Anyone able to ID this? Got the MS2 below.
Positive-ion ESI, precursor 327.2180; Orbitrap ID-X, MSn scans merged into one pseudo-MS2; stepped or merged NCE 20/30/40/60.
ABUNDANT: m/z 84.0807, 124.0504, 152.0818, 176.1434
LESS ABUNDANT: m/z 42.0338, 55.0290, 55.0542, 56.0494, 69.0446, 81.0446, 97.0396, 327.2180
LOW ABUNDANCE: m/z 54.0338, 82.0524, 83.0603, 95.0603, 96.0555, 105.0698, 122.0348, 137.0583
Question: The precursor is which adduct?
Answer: [M+H]+
Question: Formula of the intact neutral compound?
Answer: C19H26N4O
Question: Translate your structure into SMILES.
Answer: C(=O)(Nc1cn(C)nc1CC)N1CCC(c2ccccc2C)CC1
